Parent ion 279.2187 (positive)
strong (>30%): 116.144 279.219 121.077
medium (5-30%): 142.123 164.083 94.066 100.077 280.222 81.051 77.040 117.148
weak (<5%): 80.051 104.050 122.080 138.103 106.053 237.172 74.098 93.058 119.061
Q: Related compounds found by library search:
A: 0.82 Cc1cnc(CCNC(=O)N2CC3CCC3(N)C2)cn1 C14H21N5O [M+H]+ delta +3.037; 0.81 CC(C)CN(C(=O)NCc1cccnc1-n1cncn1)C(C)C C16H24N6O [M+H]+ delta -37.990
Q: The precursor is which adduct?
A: [M+H]+
Q: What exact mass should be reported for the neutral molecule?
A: 278.2107
Q: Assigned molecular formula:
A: C15H26N4O
Q: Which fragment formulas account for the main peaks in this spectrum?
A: 164.083 C8H10N3O+; 142.123 C8H16NO+; 121.077 C7H9N2+; 116.144 C7H18N+; 100.077 C5H10NO+; 94.066 C6H8N+; 80.051 C5H6N+
Q: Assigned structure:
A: CC(C)CN(C(=O)NC1CCc2[nH]ncc2C1)C(C)C
Q: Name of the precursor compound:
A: 3-(2-methylpropyl)-3-(propan-2-yl)-1-(4,5,6,7-tetrahydro-1H-indazol-5-yl)urea
Q: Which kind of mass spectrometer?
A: Bruker timsTOF Pro 2
Q: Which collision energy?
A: 20/40/60 eV combined
Q: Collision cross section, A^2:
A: 167.4
